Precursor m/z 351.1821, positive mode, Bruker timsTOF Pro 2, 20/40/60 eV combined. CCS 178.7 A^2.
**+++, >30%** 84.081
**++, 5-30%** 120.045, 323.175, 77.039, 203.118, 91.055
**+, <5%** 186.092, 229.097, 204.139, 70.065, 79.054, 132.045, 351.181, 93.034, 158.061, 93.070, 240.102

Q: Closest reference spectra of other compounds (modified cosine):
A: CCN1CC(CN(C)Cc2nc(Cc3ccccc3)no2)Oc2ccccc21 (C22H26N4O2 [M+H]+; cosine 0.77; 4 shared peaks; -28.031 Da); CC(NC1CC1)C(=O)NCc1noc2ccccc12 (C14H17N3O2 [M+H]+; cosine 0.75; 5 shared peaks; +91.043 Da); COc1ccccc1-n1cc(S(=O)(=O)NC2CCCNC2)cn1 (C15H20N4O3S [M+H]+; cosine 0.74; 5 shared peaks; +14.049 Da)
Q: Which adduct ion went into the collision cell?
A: [M+H]+
Q: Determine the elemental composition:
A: C20H22N4O2
Q: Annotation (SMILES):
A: N1=NC1(CCC#C)CCC(=O)N1CCCCC1c1nc2ccccc2o1
